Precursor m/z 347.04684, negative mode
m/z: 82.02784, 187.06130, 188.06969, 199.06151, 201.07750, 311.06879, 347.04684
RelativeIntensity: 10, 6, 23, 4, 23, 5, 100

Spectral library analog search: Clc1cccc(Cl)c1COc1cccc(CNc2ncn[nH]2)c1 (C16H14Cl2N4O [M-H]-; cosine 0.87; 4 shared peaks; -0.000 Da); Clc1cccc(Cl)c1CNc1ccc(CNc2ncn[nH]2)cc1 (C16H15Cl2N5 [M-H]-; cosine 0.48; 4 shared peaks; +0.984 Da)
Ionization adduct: [M-H]-
From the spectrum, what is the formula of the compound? C16H14Cl2N4O
rdbe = 11
Resolved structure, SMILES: Clc1ccc(COc2cccc(CNc3ncn[nH]3)c2)c(Cl)c1
Which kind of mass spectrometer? Orbitrap ID-X
Which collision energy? NCE 20%
